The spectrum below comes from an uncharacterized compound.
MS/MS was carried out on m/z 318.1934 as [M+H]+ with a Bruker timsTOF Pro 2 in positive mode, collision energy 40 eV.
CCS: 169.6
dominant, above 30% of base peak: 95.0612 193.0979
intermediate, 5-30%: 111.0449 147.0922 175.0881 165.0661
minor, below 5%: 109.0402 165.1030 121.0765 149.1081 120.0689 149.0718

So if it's [M+H]+, the molecule itself is 318.1934 - 1.0073 = 317.1861 Da.
There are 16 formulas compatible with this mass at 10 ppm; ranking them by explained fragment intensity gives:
C16H23N5O2 +3.0 ppm, 100%
C11H24ClN9 +5.7 ppm, 96%
C13H24FN5O3 -0.6 ppm, 93%
Fragment-based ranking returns C16H23N5O2; error = +3.0 ppm, RDBE = 8.
Product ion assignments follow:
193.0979 C10H13N2O2+, loss of C6H11N3
175.0881 C10H11N2O+, loss of C6H13N3O
147.0922 C9H11N2+, loss of C7H13N3O2
111.0449 C6H7O2+, loss of C10H17N5
95.0612 C5H7N2+, loss of C11H17N3O2
Each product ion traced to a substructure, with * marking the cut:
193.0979 *C(=O)C1CCCOC1c1nccn1C
111.0449 *C(=O)C1CCCOC1*
95.0612 *Cc1cnn(C)c1
We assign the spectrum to (2R,3R)-N-methyl-2-(1-methyl-1H-imidazol-2-yl)-N-[(1-methyl-1H-pyrazol-4-yl)methyl]oxane-3-carboxamide, formula C16H23N5O2, SMILES C1CCC(C(=O)N(C)Cc2cnn(C)c2)C(c2nccn2C)O1.
